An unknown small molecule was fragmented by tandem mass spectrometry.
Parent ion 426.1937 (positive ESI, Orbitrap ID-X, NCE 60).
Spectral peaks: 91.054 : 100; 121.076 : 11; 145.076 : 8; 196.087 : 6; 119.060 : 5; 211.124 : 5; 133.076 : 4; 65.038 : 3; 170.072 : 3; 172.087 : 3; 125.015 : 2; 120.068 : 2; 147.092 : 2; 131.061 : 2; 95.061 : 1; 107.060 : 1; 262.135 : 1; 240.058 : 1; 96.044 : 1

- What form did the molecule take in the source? [M+H]+
- Monoisotopic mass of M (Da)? 425.1852
- Fragment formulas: 196.087 C12H10N3+, 145.076 C9H9N2+, 121.076 C7H9N2+, 119.060 C7H7N2+, 91.054 C7H7+
- Proposed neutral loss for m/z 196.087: C13H14N2O2
- Informative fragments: 91.054 = benzyl/tropylium
- Molecular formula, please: C25H23N5O2
- Which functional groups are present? ester, aniline nitrogen, benzene ring, pyridine, piperazine
- SMILES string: O=C(OCc1ccccc1)c1nc2ccccc2nc1N1CCN(c2ccccn2)CC1
- Common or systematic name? BENZYL 3-[4-(PYRIDIN-2-YL)PIPERAZIN-1-YL]QUINOXALINE-2-CARBOXYLATE
